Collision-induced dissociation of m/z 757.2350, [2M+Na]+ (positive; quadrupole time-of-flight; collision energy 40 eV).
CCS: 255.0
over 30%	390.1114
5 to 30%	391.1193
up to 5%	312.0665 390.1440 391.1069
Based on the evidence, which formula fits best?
C21H18FNO4
Propose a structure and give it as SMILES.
COCCN1C(=O)c2oc3ccc(C)cc3c(=O)c2C1c1ccc(F)cc1
